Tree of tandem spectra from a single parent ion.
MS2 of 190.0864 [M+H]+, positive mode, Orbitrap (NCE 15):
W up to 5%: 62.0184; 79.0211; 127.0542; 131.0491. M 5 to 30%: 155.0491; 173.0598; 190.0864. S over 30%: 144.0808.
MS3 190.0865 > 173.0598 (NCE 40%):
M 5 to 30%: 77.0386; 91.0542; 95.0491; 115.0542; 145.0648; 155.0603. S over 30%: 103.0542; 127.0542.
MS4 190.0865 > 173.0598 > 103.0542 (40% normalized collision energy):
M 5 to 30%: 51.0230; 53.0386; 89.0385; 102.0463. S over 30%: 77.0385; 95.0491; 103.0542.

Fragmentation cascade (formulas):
C11H12NO2+ -(H3N)-> C11H9O2+ -(C3H2O2)-> C8H7+
{"formula": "C11H11NO2", "smiles": "C#Cc1ccc(CC(N)C(=O)O)cc1"}
